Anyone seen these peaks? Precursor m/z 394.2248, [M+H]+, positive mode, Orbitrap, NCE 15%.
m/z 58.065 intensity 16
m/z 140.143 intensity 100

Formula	C22H27N5O2
Groups	phenol; secondary amine; benzene ring; piperidine; pyrazole
Smiles	CC1(C)CC(Oc2ccc(-c3ccc(-c4cn[nH]c4)cc3O)nn2)CC(C)(C)N1
Name	Branaplam
